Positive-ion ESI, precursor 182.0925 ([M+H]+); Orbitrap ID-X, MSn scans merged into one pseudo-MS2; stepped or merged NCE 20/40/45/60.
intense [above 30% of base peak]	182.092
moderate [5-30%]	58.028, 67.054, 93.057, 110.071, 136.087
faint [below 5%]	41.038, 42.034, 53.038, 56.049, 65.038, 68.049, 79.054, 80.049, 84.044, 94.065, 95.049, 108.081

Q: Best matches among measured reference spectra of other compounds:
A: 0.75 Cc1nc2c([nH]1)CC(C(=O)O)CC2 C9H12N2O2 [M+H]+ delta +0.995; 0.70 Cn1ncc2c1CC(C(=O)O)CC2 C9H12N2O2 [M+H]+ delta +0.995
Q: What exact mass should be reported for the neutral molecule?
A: 181.0851
Q: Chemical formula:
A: C8H11N3O2
Q: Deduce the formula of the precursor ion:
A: C8H12N3O2+
Q: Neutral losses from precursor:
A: CH2O2 (formic acid (or H2O + CO)) to 136.087
Q: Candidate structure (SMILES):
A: Cn1nnc2c1CC(C(=O)O)CC2
